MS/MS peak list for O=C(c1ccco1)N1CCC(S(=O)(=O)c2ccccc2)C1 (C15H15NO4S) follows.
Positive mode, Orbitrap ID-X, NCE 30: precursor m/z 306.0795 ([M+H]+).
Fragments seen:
```
(68.0493,3) (C4H6N+);
(95.0126,100) (C5H3O2+);
(131.0853,2);
(141.0003,14) (C6H5O2S+);
(164.0704,10) (C9H10NO2+);
(195.0473,2) (C10H11O2S+);
(256.0634,12);
(306.0791,21) (C15H16NO4S+)
```
